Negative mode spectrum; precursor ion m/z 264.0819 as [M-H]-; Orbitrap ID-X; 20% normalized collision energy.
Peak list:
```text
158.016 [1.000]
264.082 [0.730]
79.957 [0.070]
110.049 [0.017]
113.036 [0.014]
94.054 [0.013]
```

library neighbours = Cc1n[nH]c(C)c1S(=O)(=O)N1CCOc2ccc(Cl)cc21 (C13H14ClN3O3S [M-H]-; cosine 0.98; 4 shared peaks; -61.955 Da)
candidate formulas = C12H15N3O2S (+2.6 ppm), C11H17ClFNO3 (+4.1 ppm), C17H12FNO (-4.2 ppm), C10H17FNO4P (+4.7 ppm); 13 CHNOPSFCl formulas within 5 ppm
formula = C12H15N3O2S
fragments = 158.016 C5H6N2O2S-
groups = aniline nitrogen; sulfonamide; benzene ring; pyrazole
smiles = Cc1n[nH]c(C)c1S(=O)(=O)N(C)c1ccccc1
